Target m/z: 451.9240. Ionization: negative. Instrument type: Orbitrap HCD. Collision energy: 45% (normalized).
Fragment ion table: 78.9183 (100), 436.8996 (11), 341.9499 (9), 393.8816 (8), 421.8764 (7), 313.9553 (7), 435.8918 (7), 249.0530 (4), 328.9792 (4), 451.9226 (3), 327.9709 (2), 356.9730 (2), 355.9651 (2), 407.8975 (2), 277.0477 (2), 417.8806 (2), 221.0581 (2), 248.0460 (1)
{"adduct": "[M-H]-", "formula": "C16H13Br2N3O3", "fragments": "436.8996 C15H9Br2N3O3-, 435.8918 C15H8Br2N3O3-, 421.8764 C14H6Br2N3O3-, 393.8816 C13H6Br2N3O2-, 78.9183 Br-", "rdbe": "11", "class": "Benzodiazines", "groups": "phenol, methoxy, aniline nitrogen, benzene ring, pyrimidine, aryl bromide", "smiles": "COc1cc2ncnc(Nc3cc(Br)c(O)c(Br)c3)c2cc1OC", "name": "WHI-P97"}
